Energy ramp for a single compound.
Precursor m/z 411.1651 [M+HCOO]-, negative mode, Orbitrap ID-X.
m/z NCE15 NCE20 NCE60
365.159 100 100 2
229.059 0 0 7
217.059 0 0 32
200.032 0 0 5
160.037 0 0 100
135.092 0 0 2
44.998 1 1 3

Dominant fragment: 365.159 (C18H20F3N4O-) at low energy, 160.037 (C7H5F3N-) at high energy.
Which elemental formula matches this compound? C18H21F3N4O. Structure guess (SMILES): Cn1nccc1C1CCCN(CC(=O)Nc2cccc(C(F)(F)F)c2)C1.
